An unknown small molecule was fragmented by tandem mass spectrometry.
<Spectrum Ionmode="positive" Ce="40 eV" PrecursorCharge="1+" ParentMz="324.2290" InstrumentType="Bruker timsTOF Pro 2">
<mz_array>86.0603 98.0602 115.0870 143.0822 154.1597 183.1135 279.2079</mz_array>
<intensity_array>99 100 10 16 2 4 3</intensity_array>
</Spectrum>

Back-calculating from [M+H]+, 324.2290 - 1.0073 yields a neutral mass of 323.2217 Da.
At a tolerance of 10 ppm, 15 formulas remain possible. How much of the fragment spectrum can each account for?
C10H29N9OS +0.5 ppm, 100%
C17H29N3O3 +2.6 ppm, 100%
C11H30N7O2P +5.8 ppm, 98%
C10H26FN9O2 +7.3 ppm, 98%
Result: C17H29N3O3 (+2.6 ppm, RDBE 5). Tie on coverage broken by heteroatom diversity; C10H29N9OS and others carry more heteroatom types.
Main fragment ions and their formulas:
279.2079 C16H27N2O2+, loss of formamide (or NH3 + CO) (CH3NO)
183.1135 C9H15N2O2+, loss of C8H15NO
143.0822 C6H11N2O2+, loss of C11H19NO
115.0870 C5H11N2O+, loss of C12H19NO2
98.0602 C5H8NO+, loss of C12H22N2O2
86.0603 C4H8NO+, loss of C13H22N2O2
Fragment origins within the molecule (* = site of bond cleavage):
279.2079 *C1COCCN1CC(=O)N(C1CCC(C)CC1)C1CC1
183.1135 *C1COCCN1CC(=O)N(*)C1CC1
143.0822 *CN1CCOCC1C(N)=O
86.0603 *C1COCCN1*
Pretty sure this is N1(CC(=O)N(C2CCC(C)CC2)C2CC2)CCOCC1C(N)=O - formula checks out as C17H29N3O3.
